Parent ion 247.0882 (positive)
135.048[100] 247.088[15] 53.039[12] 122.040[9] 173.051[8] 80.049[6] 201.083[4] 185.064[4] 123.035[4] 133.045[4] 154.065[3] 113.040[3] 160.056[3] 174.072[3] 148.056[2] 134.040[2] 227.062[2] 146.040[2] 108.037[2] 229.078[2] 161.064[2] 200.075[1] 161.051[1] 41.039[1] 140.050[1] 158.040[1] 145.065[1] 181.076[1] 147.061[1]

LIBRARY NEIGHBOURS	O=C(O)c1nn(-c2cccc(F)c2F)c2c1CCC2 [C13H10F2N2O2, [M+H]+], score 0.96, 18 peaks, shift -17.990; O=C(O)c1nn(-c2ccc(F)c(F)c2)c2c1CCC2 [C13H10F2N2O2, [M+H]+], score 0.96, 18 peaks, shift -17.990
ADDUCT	[M+H]+
NEUTRAL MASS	246.0805
CANDIDATE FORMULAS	C14H15O2P (-0.2 ppm), C8H14F4N2S (-1.9 ppm), C13H11FN2O2 (+1.9 ppm); 10 CHNOPSFCl formulas within 5 ppm
FORMULA	C13H11FN2O2
PRECURSOR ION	C13H12FN2O2+
SMILES	O=C(O)c1nn(-c2ccccc2F)c2c1CCC2
INSTRUMENT	Orbitrap ID-X
COLLISION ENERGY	60% (normalized)
